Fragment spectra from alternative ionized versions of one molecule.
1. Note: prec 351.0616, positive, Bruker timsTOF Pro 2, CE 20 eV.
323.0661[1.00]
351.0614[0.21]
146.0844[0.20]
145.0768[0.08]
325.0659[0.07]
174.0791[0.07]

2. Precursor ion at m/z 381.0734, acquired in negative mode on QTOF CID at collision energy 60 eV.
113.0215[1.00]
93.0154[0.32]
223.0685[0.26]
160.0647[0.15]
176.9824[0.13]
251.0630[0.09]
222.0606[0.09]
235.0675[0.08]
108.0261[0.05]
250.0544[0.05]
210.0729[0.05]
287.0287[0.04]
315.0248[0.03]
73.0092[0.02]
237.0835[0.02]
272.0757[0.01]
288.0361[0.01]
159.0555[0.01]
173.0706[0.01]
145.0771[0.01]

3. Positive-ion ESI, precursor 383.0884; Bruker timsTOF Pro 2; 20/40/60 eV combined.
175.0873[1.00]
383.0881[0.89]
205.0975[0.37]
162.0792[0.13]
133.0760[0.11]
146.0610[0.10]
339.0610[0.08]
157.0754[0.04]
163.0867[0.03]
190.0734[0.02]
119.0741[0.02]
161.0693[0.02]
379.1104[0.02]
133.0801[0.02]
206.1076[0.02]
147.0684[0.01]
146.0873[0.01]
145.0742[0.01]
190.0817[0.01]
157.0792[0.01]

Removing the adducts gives 382.0805 from 351.0616 as [M+H-CH3OH]+, 382.0807 from 381.0734 as [M-H]-, 382.0811 from 383.0884 as [M+H]+.
Question: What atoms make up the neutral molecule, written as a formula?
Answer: C17H16F2N2O4S
Question: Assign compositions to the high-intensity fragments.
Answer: from the [M-H]- precursor, 315.0248 C15H8FN2O3S-; 176.9824 C6H3F2O2S-; 160.0647 C9H8N2O-; 113.0215 C6H3F2-
Question: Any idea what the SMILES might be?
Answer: O=S(=O)(Nc1ccc2c(c1)CCC(=O)N2COC)c1ccc(F)cc1F
